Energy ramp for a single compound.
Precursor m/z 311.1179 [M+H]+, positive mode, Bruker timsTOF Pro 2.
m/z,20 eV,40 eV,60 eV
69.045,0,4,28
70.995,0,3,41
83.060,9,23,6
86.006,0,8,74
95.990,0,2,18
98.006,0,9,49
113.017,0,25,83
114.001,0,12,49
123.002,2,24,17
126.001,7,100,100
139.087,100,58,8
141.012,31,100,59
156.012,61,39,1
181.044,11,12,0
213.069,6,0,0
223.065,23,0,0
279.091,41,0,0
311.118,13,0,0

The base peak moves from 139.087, C7H11N2O+, at the lowest energy to 126.001, C5H4NOS+, at the highest.
1. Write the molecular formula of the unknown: C13H18N4O3S
2. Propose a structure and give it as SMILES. CC(C)(NC(=O)c1scnc1COC)c1noc(CC)n1
